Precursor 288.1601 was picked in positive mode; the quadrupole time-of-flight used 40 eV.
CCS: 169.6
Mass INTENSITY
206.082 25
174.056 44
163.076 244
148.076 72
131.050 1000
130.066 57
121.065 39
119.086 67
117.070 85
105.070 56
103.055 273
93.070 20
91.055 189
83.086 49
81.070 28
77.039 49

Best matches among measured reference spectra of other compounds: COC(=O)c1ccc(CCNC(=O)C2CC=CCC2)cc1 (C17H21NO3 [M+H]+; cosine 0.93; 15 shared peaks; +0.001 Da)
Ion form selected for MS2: [M+H]+
If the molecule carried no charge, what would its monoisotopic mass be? 287.1521
Elemental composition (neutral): C17H21NO3
Structure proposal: COC(=O)c1ccc(CCNC(=O)CC2C=CCC2)cc1
